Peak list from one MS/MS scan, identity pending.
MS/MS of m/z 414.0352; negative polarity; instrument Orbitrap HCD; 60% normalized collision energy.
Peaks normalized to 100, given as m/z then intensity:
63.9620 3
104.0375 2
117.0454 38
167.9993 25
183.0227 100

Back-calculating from [M-H]-, 414.0352 + 1.0073 yields a neutral mass of 415.0425 Da.
Taking C16H18ClN3O4S2 from the 123 candidates at 5 ppm (-0.6 ppm error, RDBE 9).
How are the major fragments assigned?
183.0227 C7H7N2O2S-, loss of C9H10ClNO2S
117.0454 C7H5N2-, loss of C9H12ClNO4S2
Substructures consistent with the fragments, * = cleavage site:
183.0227 *N1c2ccccc2N(C)S1(=O)=O
Final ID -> CN1c2ccccc2N(CCNS(=O)(=O)Cc2ccc(Cl)cc2)S1(=O)=O | C16H18ClN3O4S2
